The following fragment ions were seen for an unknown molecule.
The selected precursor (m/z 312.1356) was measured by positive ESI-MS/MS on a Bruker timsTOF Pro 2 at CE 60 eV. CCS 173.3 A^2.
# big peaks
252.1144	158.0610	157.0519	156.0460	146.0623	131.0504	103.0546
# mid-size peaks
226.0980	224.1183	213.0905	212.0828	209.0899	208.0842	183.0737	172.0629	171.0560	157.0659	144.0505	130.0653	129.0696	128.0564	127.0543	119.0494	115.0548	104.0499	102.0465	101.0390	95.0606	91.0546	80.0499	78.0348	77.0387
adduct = [M+H]+
neutral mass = 311.1270
formula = C17H17N3O3
rdbe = 11
smiles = COC(=O)C1CCc2nnc(-c3oc4ccccc4c3C)n2C1
name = methyl 3-(3-methyl-1-benzofuran-2-yl)-5H,6H,7H,8H-[1,2,4]triazolo[4,3-a]pyridine-6-carboxylate
